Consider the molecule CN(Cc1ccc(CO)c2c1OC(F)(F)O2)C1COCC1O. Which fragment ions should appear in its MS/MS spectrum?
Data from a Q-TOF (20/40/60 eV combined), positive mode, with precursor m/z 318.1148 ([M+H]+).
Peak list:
  peak_mz intensity
   77.039       392
   79.055       208
  107.050       389
  116.071        27
  135.044        35
  152.027       128
  181.030       151
  201.037       999
  318.115       409
CCS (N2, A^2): 170.0
